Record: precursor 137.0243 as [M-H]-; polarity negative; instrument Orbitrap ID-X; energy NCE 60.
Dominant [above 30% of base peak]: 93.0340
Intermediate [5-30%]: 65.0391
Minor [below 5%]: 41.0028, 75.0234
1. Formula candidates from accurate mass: C5H8F2S (+0.7 ppm), C7H6O3 (-0.9 ppm)
2. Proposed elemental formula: C7H6O3
3. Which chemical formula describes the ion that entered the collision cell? C7H5O3-
4. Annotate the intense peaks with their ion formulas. 93.0340 C6H5O-, 65.0391 C5H5-
5. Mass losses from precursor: CO2 (carbon dioxide) to 93.0340
6. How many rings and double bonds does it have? 5
7. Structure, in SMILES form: O=C(O)c1ccccc1O
8. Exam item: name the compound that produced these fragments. salicylic acid
9. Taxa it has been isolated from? Nicotiana tabacum, Filipendula ulmaria, among others
